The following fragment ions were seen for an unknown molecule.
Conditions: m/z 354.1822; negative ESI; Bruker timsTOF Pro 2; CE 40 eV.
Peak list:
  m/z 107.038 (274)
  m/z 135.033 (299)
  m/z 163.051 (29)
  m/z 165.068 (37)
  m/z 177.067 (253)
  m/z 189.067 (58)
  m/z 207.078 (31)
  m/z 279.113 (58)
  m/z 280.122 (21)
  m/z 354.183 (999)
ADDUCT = [M-H]-
NEUTRAL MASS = 355.1896
PRECURSOR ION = C20H24N3O3-
FRAGMENTS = 279.113 C17H15N2O2-, 207.078 C10H11N2O3-, 189.067 C10H9N2O2-, 177.067 C9H9N2O2-, 165.068 C8H9N2O2-, 135.033 C7H5NO2-, 107.038 C6H5NO-
FORMULA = C20H25N3O3
RDBE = 10
GROUPS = amide; tertiary amine; benzene ring; pyridine; morpholine
SMILES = c1cccc(C2C(CN(C)C(=O)c3c[nH]c(=O)cc3C)OCCN2C)c1
